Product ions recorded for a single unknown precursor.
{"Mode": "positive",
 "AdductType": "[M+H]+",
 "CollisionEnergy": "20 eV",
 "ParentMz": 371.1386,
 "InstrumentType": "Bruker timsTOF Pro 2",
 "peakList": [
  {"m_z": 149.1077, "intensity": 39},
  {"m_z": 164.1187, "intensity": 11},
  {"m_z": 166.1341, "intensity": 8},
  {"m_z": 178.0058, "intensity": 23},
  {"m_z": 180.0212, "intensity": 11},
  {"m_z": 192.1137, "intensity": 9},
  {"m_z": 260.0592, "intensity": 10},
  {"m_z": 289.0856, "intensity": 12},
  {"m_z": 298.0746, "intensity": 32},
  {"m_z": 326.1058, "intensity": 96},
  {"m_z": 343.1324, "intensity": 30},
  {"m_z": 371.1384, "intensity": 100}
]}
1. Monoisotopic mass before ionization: 370.1309
2. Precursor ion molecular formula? C18H20ClN6O+
3. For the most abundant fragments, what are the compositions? 289.0856 C14H14ClN4O+, 260.0592 C13H11ClN3O+, 192.1137 C10H14N3O+, 164.1187 C9H14N3+, 149.1077 C9H13N2+
4. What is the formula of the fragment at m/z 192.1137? C10H14N3O+
5. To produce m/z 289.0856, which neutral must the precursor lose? C4H6N2
6. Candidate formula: C18H19ClN6O
7. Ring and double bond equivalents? 12
8. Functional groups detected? amide; benzene ring; piperidine; pyrazole; aryl chloride
9. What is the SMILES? Cn1nccc1C1CCCCN1C(=O)c1cn(-c2ccccc2Cl)nn1
